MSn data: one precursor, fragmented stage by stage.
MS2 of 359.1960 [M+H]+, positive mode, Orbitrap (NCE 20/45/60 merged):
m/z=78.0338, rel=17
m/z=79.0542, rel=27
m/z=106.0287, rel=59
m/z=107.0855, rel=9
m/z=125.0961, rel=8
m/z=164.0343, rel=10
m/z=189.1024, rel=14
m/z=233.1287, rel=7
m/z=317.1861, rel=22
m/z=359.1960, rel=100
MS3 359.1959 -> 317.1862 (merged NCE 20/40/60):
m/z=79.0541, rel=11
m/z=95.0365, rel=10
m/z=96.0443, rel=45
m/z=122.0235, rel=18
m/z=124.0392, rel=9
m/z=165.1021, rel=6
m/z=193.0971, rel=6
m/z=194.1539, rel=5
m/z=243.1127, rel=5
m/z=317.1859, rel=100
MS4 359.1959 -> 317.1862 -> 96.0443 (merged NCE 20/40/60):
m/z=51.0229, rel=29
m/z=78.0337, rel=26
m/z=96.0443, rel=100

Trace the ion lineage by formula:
C20H27N2O4+ -(C2H2O)-> C18H25N2O3+ -(C13H19NO2)-> C5H6NO+
formula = C20H26N2O4
smiles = COC(=O)c1ccnc(C(=O)N2CC(C)(C)OC3(CC4CCC3C4)C2)c1
